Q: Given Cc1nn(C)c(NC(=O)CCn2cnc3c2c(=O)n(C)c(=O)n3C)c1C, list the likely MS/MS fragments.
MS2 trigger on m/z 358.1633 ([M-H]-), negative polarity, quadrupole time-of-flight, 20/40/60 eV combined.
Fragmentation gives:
122.0366 93
164.0347 224
179.0582 999 C7H7N4O2-
358.1643 90 C16H20N7O3-
CCS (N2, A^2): 190.8
